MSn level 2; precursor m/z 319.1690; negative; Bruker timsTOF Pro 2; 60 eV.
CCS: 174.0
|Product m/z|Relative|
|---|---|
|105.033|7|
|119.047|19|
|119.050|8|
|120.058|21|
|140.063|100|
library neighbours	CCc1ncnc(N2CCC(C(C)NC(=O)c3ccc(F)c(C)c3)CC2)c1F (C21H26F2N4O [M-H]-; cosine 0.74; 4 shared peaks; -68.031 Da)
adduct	[M-H]-
candidate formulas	C15H21FN6O (+0.6 ppm), C15H24N6S (-6.4 ppm), C17H30ClFS (+6.9 ppm); 27 CHNOPSFCl formulas within 10 ppm
formula	C15H21FN6O
groups	alcohol; pyrimidine; aryl fluoride
smiles	Cc1nc(C)c(F)c(NCC2CC(c3nncn3C)CC2O)n1
